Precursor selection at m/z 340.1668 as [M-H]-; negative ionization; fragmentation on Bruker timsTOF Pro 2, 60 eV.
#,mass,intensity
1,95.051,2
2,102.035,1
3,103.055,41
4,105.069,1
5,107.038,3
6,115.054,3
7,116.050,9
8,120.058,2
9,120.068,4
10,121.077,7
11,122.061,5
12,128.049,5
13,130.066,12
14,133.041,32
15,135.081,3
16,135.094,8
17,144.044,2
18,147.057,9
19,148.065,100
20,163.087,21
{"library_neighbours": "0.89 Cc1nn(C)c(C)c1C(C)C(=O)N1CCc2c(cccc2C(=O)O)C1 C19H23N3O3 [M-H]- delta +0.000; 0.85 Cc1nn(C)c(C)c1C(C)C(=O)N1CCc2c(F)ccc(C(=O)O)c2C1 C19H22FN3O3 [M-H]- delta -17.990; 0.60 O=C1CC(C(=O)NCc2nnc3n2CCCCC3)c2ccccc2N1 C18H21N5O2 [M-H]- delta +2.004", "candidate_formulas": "C19H23N3O3 (+0.4 ppm), C14H26F3N3OS (-2.3 ppm), C10H28N7O2PS (-6.5 ppm); 42 CHNOPSFCl formulas within 10 ppm", "formula": "C19H23N3O3", "fragments": "163.087 C9H11N2O-; 148.065 C8H8N2O-; 147.057 C8H7N2O-; 130.066 C9H8N-; 103.055 C8H7-", "smiles": "N1(C(=O)C(C)c2c(C)nn(C)c2C)CCc2cccc(C(=O)O)c2C1"}
